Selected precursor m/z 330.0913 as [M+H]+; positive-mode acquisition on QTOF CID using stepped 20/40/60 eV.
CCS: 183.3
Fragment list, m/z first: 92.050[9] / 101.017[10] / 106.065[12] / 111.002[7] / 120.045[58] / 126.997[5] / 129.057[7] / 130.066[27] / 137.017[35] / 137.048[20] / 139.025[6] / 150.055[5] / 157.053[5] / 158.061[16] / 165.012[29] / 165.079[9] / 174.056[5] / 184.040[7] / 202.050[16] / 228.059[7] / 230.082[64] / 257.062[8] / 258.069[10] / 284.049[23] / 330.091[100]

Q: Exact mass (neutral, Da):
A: 329.0834
Q: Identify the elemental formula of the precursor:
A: C16H16N3O3S+
Q: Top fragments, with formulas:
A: 284.049 C14H10N3O2S+, 165.012 C7H5N2OS+, 158.061 C10H8NO+, 137.048 C7H7NO2+, 137.017 C6H5N2S+, 130.066 C9H8N+, 120.045 C7H6NO+, 106.065 C7H8N+
Q: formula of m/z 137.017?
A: C6H5N2S+
Q: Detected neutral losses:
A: C2H6O (ethanol) to 284.049
Q: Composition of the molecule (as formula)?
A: C16H15N3O3S
Q: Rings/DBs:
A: 11
Q: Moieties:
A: ester; aniline nitrogen; benzene ring; thiazole; pyrimidine
Q: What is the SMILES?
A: CCOC(=O)c1ccc(NCc2cc(=O)n3ccsc3n2)cc1
